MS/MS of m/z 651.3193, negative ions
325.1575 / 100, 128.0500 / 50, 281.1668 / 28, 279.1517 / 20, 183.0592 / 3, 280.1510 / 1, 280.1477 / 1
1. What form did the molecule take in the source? [2M-H]-
2. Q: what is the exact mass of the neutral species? 326.1630
3. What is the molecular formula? C19H22N2O3
4. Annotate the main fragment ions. 325.1575 C19H21N2O3-, 281.1668 C18H21N2O-, 128.0500 C9H6N-
5. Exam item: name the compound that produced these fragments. 2-[1-(isoquinoline-5-carbonyl)piperidin-3-yl]-2-methylpropanoic acid
6. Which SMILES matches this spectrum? CC(C)(C(=O)O)C1CCCN(C(=O)c2cccc3cnccc23)C1
7. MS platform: Bruker timsTOF Pro 2
8. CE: 60 eV
9. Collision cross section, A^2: 250.8
